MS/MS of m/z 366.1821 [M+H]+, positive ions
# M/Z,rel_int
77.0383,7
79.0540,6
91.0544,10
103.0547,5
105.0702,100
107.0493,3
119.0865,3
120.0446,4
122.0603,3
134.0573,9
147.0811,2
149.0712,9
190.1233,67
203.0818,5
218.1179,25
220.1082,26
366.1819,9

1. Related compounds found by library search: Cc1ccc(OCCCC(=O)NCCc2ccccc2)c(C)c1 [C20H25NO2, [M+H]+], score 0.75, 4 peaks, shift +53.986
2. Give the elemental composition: C21H23N3O3
3. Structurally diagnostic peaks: 91.0544 = benzyl/tropylium, 77.0383 = phenyl
4. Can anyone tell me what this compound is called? N-{1-[3-(2-methoxyphenyl)-1,2,4-oxadiazol-5-yl]ethyl}-3-phenylbutanamide
5. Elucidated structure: COc1ccccc1-c1noc(C(C)NC(=O)CC(C)c2ccccc2)n1
6. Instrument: Bruker timsTOF Pro 2
7. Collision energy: stepped 20/40/60 eV
8. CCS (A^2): 180.3
